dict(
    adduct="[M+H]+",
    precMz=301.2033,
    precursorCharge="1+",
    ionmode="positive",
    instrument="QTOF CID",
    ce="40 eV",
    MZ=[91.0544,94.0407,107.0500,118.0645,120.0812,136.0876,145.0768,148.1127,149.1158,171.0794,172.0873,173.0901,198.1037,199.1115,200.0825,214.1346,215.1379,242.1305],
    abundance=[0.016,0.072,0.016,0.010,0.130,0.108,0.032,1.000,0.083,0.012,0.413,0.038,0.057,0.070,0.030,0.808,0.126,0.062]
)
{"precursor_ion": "C17H25N4O+", "formula": "C17H24N4O", "rdbe": "8", "groups": "amide; tertiary amine; benzene ring; pyrazole", "smiles": "CCN(C)C(C(=O)Nc1cc(C(C)C)n[nH]1)c1ccccc1"}
